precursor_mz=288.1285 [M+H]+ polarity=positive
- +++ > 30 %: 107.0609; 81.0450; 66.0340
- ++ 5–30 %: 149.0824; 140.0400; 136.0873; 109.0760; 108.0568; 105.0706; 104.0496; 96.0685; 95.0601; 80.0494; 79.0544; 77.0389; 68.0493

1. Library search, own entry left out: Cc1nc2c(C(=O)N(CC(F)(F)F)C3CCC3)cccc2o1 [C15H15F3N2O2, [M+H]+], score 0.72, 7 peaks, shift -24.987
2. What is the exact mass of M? 287.1205
3. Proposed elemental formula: C14H17N5S
4. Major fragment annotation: 109.0760 C6H9N2+, 108.0568 C5H6N3+, 107.0609 C6H7N2+
5. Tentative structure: Cc1cc(Sc2nnc(C3CC3)n2C2CC2)nc(C)n1
6. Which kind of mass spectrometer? Bruker timsTOF Pro 2
7. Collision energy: 60 eV
8. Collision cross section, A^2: 165.8
